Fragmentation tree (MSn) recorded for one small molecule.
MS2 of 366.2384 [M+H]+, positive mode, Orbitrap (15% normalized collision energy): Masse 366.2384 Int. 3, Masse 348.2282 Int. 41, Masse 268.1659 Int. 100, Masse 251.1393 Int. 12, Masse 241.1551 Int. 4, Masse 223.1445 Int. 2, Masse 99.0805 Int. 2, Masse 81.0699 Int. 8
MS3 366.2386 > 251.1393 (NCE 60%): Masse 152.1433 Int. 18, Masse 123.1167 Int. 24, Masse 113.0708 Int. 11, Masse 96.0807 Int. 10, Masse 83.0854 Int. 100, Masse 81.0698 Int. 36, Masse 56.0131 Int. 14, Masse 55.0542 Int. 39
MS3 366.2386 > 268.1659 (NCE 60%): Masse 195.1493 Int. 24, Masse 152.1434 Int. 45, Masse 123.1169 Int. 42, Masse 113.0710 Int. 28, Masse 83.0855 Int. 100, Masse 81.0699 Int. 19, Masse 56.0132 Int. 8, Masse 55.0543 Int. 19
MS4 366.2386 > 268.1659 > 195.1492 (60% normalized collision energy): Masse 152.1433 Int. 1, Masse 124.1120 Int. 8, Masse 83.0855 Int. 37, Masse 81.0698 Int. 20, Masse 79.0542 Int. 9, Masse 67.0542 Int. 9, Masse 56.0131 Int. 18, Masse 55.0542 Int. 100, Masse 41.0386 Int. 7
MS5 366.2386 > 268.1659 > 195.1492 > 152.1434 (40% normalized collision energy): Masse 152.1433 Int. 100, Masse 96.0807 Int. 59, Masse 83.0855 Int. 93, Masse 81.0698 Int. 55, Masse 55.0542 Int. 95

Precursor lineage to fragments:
C19H32N3O4+ -(C6H13NO)-> C13H19N2O3+
C19H32N3O4+ -(C6H10O)-> C13H22N3O3+ -(C2H3NO2)-> C11H19N2O+ -(CHNO)-> C10H18N+
{"formula": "C19H31N3O4", "smiles": "CC1CC(C)(C)CC2(C1)NC(=O)N(CC(=O)NC(C)(CO)C1CC1)C2=O"}
